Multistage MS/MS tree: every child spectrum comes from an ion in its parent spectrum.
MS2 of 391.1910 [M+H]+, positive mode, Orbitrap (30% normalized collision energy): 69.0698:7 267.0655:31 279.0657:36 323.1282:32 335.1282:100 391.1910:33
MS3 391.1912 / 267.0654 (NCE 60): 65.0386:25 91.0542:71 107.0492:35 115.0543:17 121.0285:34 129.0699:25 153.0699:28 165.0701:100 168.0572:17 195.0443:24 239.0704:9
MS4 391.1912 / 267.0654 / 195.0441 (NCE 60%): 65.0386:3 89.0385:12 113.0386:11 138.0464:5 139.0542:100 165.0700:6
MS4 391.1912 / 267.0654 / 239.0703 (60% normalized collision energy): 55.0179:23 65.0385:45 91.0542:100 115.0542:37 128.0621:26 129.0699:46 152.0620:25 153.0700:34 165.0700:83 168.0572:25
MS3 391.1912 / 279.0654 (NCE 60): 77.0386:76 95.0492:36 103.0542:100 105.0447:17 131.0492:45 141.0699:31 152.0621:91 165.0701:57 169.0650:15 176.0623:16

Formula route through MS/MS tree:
C25H27O4+, minus C9H16 gives C16H11O4+, minus C3H4O2 gives C13H7O2+
C25H27O4+, minus C9H16 gives C16H11O4+, minus CO gives C15H11O3+
C25H27O4+, minus C8H16 gives C17H11O4+
Formula	C25H26O4
Smiles	CC(C)=CCc1cc(-c2coc3c(CC=C(C)C)c(O)ccc3c2=O)ccc1O
Name	Erysubin f
